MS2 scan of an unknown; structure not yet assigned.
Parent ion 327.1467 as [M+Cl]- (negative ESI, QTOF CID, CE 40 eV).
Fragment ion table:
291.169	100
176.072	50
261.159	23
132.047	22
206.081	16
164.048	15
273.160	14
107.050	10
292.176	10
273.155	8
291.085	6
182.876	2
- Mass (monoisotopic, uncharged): 292.1787
- Give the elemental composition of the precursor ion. C16H24ClN2O3-
- Which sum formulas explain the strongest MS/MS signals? 291.169 C16H23N2O3-; 261.159 C15H21N2O2-; 176.072 C10H10NO2-
- Can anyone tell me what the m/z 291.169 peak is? C16H23N2O3-
- What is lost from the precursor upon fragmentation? ClH (hydrogen chloride) to 291.169
- Chemical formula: C16H24N2O3
- Anyone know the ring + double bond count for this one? 6
- Present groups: amide, phenol, alcohol, tertiary amine, benzene ring, piperidine
- Proposed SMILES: Cc1cccc(C(=O)NC(CO)CN2CCCCC2)c1O
